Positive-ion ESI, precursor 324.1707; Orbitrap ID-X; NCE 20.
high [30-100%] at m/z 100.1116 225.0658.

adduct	[M+H]+
formula	C19H21N3O2
precursor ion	C19H22N3O2+
fragments	225.0658 C13H9N2O2+; 100.1116 C6H14N+
smiles	O=C(c1ccccc1NC(=O)c1cccnc1)N1CCC(C)CC1
